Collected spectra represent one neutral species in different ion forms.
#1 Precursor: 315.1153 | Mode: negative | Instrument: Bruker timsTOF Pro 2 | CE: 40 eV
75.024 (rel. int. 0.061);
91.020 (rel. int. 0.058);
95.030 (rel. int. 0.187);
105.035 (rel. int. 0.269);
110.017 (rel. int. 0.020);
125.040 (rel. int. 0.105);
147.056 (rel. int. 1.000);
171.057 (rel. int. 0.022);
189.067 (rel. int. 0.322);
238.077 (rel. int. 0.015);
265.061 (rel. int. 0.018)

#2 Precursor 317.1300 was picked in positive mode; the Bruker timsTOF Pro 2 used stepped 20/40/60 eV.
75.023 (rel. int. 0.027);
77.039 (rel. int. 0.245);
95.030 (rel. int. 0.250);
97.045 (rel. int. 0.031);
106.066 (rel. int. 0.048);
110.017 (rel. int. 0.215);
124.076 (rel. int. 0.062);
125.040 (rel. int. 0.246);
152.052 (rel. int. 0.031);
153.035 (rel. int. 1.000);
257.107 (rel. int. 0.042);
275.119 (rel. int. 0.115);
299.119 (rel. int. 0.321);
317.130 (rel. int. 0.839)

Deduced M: 316.1226 from 315.1153 as [M-H]-, 316.1227 from 317.1300 as [M+H]+.
FORMULA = C17H17FN2O3
FRAGMENTS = from the [M-H]- precursor, 189.067 C10H9N2O2-; 147.056 C8H7N2O-; 125.040 C7H6FO-; 105.035 C7H5O-; 95.030 C6H4F-
SMILES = C(C)(=O)Nc1cccc(NC(=O)c2cccc(OC)c2F)c1C
NAME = N-(3-acetamido-2-methylphenyl)-2-fluoro-3-methoxybenzamide
